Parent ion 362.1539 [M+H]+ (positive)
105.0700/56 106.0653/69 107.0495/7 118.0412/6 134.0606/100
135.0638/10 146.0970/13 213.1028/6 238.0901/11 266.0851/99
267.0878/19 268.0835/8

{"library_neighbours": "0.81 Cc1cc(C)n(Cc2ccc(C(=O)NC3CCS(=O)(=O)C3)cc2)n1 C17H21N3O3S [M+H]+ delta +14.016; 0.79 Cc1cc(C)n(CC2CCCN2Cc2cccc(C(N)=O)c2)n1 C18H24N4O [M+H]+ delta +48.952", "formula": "C18H23N3O3S", "fragments": "266.0851 C13H16NO3S+; 134.0606 C8H8NO+; 106.0653 C7H8N+", "rdbe": "9", "groups": "amide; sulfone; benzene ring; pyrazole", "smiles": "Cc1cc(C)n(Cc2ccc(C(=O)NC3(C)CCS(=O)(=O)C3)cc2)n1", "instrument": "Bruker timsTOF Pro 2", "collision_energy": "40 eV", "ccs": "185.9"}
